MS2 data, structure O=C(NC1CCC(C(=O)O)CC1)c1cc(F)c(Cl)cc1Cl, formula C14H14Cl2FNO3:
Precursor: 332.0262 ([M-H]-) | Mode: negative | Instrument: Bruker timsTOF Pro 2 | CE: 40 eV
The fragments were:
strong (>30%): 124.0766 [C7H10NO-] 168.0665 [C8H10NO3-]
medium (5-30%): 125.0611 [C7H9O2-] 162.9530 [C6H2Cl2F-]
weak (<5%): 96.0451 [C5H6NO-] 124.0800 128.9902 [C6H3ClF-]
